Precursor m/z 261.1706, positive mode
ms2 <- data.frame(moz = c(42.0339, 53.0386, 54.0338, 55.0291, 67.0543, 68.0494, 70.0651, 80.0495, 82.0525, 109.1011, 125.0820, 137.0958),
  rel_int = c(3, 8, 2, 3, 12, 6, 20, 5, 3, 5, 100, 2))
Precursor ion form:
[M+H]+
Candidate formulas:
C14H28S2 (+0.3 ppm), C14H20N4O (-1.5 ppm), C13H24O5 (+3.7 ppm), C7H17FN10 (+4.4 ppm); 5 CHNOPSFCl formulas within 5 ppm
Neutral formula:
C14H20N4O
Q: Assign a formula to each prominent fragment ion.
125.0820 C5H9N4+; 70.0651 C4H8N+; 68.0494 C4H6N+; 67.0543 C5H7+; 53.0386 C4H5+
Groups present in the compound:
amide
What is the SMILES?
n1[nH]nc2c1N(C(=O)CC1CC3CCC1C3)CCC2
Which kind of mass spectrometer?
Orbitrap ID-X, MSn scans merged into one pseudo-MS2
CE:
stepped or merged NCE 15/20/40/60
